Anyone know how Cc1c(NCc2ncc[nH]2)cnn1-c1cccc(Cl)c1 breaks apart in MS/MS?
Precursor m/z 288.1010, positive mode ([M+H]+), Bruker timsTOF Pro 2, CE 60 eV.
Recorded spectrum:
strong (over 30%): 81.045 [C4H5N2+],111.000 [C6H4Cl+] | medium (5 to 30%): 145.077,152.026,143.061 [C9H7N2+],156.069 [C10H8N2+],129.057,69.045 [C3H5N2+],164.026,155.061,128.050,138.011,75.024 [C6H3+],118.065,179.037 [C9H8ClN2+],104.050 | weak (up to 5%): 101.038
